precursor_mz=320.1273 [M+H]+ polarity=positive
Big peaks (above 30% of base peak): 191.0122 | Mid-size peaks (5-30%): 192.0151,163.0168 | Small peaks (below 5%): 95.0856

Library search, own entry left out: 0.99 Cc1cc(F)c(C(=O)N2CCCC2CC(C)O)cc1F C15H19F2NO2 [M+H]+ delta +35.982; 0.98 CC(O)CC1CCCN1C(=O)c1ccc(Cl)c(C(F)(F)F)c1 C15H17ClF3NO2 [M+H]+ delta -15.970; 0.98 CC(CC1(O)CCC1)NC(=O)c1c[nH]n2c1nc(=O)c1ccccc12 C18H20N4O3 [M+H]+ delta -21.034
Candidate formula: C15H17F4NO2
State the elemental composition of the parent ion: C15H18F4NO2+
Major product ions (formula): 163.0168 C7H3F4+
Identify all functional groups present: amide; alcohol; benzene ring; piperidine; trifluoromethyl; aryl fluoride
What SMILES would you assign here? CC(O)C1CCN(C(=O)c2cccc(C(F)(F)F)c2F)CC1
MS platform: Bruker timsTOF Pro 2
Which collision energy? 40 eV
CCS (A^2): 168.3
